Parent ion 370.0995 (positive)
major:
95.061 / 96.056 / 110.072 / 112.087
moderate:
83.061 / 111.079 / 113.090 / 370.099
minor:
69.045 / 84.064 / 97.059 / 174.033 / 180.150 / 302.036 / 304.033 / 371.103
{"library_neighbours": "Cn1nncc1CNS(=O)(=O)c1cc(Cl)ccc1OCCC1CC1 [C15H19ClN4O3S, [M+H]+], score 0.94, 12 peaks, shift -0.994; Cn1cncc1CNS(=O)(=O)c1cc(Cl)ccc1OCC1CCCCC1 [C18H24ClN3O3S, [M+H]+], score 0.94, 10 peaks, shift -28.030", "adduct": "[M+H]+", "formula": "C16H20ClN3O3S", "precursor_ion": "C16H21ClN3O3S+", "smiles": "Cn1cncc1CNS(=O)(=O)c1cc(Cl)ccc1OCCC1CC1", "instrument": "Bruker timsTOF Pro 2", "collision_energy": "40 eV", "ccs": "189.5"}
